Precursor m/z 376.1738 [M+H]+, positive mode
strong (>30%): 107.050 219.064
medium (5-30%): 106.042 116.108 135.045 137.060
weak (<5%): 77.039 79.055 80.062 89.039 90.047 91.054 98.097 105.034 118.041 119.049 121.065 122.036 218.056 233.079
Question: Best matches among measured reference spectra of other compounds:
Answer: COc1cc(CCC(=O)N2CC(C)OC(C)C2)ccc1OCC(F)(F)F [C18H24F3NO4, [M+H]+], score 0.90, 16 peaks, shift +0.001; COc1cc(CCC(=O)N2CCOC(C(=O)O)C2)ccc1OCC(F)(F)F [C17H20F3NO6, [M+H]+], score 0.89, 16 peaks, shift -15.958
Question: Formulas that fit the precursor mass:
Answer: C13H30FN3O4S2 (+0.9 ppm), C18H24F3NO4 (+2.1 ppm), C15H31ClFNO4S (+5.0 ppm), C19H25F4NS (+5.7 ppm), C13H22F5N5O2 (-7.6 ppm); 74 CHNOPSFCl formulas within 10 ppm
Question: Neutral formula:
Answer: C18H24F3NO4
Question: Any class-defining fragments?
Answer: 107.050 = hydroxybenzyl, 91.054 = benzyl/tropylium, 77.039 = phenyl
Question: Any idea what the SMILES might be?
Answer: O(C)c1cc(CCC(=O)N2CC(C)OCC2C)ccc1OCC(F)(F)F
Question: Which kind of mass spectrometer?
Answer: Bruker timsTOF Pro 2
Question: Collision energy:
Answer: 60 eV
Question: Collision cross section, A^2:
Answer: 187.2
